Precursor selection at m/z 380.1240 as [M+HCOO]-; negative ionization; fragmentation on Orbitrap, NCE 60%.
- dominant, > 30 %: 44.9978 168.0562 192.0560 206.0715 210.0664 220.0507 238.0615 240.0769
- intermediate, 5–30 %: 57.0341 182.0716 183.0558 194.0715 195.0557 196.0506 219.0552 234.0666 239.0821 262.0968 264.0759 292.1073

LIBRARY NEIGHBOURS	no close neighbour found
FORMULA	C19H17N3O3
CLASS	Diazanaphthalenes / Benzodiazines
GROUPS	alcohol; benzene ring; furan; pyrimidine
SMILES	Cc1ccc(CNc2ncnc3ccc(-c4ccc(CO)o4)cc23)o1
